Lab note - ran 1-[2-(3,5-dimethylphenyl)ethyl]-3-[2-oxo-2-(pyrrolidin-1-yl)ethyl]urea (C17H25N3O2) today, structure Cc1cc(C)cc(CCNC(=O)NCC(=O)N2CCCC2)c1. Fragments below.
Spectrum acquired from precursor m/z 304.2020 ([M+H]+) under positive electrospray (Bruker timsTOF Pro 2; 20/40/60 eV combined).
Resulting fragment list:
mz,intensity
72.082,10
84.082,3
129.104,100
133.102,7
155.082,13
233.129,3
CCS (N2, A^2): 248.8
